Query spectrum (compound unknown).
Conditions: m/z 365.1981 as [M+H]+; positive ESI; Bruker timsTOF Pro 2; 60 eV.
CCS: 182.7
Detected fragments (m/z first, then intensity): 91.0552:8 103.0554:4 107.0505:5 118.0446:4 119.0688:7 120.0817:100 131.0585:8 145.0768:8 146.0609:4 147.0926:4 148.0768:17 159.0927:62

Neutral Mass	364.1899
Formula	C21H24N4O2
Smiles	CCc1nc2ccccc2n1CC(=O)N(C)Cc1ccc(C(=O)NC)cc1
